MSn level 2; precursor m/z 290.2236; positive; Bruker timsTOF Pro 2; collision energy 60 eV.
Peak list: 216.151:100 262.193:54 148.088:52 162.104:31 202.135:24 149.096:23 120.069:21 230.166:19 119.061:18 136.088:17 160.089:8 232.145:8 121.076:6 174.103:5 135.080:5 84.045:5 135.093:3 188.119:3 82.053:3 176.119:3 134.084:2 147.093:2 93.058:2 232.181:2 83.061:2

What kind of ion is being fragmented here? [M+H]+. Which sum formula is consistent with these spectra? C17H27N3O. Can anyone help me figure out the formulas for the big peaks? 262.193 C15H24N3O+; 216.151 C13H18N3+; 148.088 C8H10N3+. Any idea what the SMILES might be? CCC1(CO)CCCN(c2cc(C)nc(C3CCC3)n2)C1.
